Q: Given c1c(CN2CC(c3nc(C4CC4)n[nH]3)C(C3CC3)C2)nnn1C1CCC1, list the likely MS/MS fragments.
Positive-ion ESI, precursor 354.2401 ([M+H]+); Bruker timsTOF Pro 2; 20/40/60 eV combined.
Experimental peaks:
- >30%: 231.161 [C13H19N4+] / 354.241 [C19H28N7+]
- 5-30%: 108.081 [C7H10N+] / 110.072 [C5H8N3+] / 122.097 [C8H12N+] / 189.115 [C10H13N4+] / 190.134 [C11H16N3+] / 326.235
- <5%: 80.050 [C5H6N+] / 136.087 [C7H10N3+] / 137.108 / 148.088 [C8H10N3+] / 188.116 / 217.145 [C12H17N4+] / 219.161 [C12H19N4+] / 245.177 [C14H21N4+]
